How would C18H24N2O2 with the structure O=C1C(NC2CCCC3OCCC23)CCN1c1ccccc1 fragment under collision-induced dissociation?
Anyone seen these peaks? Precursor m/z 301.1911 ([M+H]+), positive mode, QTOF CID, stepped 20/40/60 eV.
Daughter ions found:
301.1916=999  106.0655=848  177.1024=701  79.0548=395  125.0964=284  107.0860=180  81.0704=172  77.0392=172  168.1387=114  91.0548=112  95.0861=104  189.1027=93  160.0761=41  97.1017=40  283.1811=38  105.0704=34  104.0499=29  215.1182=26  159.0922=26  175.0869=25
